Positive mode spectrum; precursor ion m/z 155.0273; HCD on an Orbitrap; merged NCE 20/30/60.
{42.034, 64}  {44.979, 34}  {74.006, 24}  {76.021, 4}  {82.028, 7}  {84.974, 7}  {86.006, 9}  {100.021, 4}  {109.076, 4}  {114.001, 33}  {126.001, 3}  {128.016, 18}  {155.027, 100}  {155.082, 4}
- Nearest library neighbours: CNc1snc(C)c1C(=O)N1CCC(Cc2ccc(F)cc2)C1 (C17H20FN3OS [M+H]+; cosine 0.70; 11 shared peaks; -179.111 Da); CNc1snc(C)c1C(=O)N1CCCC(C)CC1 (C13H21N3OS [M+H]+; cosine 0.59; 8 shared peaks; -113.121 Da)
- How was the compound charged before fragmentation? [M+H-H2O]+
- Monoisotopic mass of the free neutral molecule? 172.0306
- Formula: C6H8N2O2S
- Main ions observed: 128.016 C5H6NOS+; 114.001 C4H4NOS+; 86.006 C3H4NS+
- Which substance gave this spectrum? 3-methyl-5-(methylamino)-1,2-thiazole-4-carboxylic acid
- Resolved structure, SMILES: CNc1snc(C)c1C(=O)O
